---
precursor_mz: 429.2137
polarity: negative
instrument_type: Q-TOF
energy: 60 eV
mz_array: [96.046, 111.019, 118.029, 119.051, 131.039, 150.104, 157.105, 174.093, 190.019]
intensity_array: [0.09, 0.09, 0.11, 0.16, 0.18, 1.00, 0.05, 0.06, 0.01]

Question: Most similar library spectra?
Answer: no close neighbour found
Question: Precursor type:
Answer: [M+HCOO]-
Question: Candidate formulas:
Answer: C17H32F3N2O2P (+0.4 ppm), C16H29ClN8O (+0.6 ppm), C21H28N4O3 (-1.7 ppm), C18H35ClF2N2S (-5.9 ppm); 58 CHNOPSFCl formulas within 10 ppm
Question: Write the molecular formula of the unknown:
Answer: C21H28N4O3
Question: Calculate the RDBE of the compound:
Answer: 10
Question: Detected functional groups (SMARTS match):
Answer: amide, methoxy, benzene ring, piperidine, pyrazole
Question: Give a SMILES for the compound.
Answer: COc1ccccc1C(=O)NC(C(=O)N1CCC(c2ccn[nH]2)CC1)C(C)C
